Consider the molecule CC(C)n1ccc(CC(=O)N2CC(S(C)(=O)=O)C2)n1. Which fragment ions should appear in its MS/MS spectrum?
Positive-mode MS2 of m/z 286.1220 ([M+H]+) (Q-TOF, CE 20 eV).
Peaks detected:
Mass;relative abundance [%]
81.0453;6.3
109.0400;5.8
123.0920;51.7
136.0430;34.2
151.0870;100.0
244.0753;5.5
286.1222;86.7
